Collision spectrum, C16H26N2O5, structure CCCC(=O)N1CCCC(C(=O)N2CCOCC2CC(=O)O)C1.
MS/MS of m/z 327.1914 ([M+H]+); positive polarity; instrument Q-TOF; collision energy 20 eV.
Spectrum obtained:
84.080 = 0.045 C5H10N+, 112.076 = 0.156 C6H10NO+, 146.081 = 0.054 C6H12NO3+, 154.123 = 0.130 C9H16NO+, 182.118 = 0.733 C10H16NO2+, 200.128 = 0.108 C10H18NO3+,
225.161 = 0.321 C12H21N2O2+, 257.145 = 0.186, 267.171 = 0.130 C14H23N2O3+, 309.181 = 0.198 C16H25N2O4+, 327.191 = 1.000 C16H27N2O5+
Collision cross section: 174.6
